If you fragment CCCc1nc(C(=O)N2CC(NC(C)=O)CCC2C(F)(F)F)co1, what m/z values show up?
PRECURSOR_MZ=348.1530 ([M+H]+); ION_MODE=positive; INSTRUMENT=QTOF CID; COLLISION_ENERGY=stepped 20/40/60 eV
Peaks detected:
80.0497 43
110.0605 324
115.0358 40
138.0555 999
152.0688 506
155.0821 27
193.0948 25
289.1160 94
306.1429 153
307.1411 40
348.1539 939
CCS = 172.2
